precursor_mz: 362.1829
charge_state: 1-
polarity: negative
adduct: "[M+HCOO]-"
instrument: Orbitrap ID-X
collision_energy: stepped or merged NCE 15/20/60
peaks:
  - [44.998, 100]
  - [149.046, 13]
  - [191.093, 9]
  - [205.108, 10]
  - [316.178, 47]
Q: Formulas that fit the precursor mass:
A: C13H27ClF3N3 (+0.4 ppm), C11H24ClN9 (+1.2 ppm), C16H23N5O2 (-1.5 ppm), C11H23F4N5O (+2.6 ppm), C15H27NO6 (+2.7 ppm); 8 CHNOPSFCl formulas within 5 ppm
Q: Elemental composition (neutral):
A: C16H23N5O2
Q: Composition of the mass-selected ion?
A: C17H24N5O4-
Q: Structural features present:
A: amide; pyrazole; pyrimidine
Q: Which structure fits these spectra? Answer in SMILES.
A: CC(C)(C)n1ncc2c(=O)n(CC(=O)NC3CCCC3)cnc21
